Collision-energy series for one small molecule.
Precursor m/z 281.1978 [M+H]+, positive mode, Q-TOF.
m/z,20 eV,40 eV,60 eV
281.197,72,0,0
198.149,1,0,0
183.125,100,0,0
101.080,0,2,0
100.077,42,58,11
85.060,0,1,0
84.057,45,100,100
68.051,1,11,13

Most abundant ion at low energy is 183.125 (C8H15N4O+); at high energy it is 84.057 (C3H6N3+).
{"formula": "C14H24N4O2", "smiles": "CCC(CC)C(=O)N1CC(OC)CC1c1nncn1C"}
